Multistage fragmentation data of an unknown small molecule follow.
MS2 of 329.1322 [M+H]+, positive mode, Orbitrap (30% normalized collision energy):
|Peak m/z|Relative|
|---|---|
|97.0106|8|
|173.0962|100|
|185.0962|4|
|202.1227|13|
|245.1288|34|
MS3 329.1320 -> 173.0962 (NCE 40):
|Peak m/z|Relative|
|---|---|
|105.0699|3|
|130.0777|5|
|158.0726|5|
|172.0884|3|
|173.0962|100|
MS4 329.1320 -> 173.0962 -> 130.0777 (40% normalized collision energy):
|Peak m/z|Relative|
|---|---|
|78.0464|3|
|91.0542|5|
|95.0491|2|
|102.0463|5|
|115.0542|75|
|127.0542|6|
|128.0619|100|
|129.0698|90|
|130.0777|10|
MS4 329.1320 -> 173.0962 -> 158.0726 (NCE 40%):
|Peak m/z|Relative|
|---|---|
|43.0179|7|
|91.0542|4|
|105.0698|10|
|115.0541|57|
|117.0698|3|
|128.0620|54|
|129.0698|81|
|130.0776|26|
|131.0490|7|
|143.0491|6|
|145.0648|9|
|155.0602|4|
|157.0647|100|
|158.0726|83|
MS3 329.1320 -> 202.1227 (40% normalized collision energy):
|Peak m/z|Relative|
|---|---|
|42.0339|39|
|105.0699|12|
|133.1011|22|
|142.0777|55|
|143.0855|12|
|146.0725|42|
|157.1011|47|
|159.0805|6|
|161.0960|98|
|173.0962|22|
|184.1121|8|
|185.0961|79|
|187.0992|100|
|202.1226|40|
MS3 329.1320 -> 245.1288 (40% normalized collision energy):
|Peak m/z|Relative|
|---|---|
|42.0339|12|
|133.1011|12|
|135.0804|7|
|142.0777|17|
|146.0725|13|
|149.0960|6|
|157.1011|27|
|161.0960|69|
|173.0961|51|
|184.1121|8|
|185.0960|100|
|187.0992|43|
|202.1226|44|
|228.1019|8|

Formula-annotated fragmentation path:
C18H21N2O2S+ -(C6H8N2OS)-> C12H13O+ -(C2H3O)-> C10H10+
C18H21N2O2S+ -(C6H8N2OS)-> C12H13O+ -(CH3)-> C11H10O+
C18H21N2O2S+ -(C5H5NOS)-> C13H16NO+
C18H21N2O2S+ -(C4H4S)-> C14H17N2O2+
MolecularFormula: C18H20N2O2S
Identify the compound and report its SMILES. Cc1cc2c(cc1C)C1CC(C)(O2)N(Cc2cccs2)C(=O)N1
